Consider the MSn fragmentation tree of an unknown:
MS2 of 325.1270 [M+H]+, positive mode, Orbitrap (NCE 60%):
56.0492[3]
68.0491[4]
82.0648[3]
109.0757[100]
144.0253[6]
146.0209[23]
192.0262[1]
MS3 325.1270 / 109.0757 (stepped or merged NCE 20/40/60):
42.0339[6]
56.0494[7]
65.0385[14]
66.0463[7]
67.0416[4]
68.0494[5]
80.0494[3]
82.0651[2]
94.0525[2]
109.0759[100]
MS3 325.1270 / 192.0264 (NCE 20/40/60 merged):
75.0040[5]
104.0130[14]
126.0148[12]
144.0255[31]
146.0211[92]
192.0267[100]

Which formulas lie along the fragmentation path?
C15H16F3N4O+, minus C9H7F3N2O gives C6H9N2+
C15H16F3N4O+, minus C5H12FN3 gives C10H4F2NO+
formula: C15H15F3N4O
smiles: Cn1ncc2c1CCCN(C(=O)c1ncccc1C(F)(F)F)C2
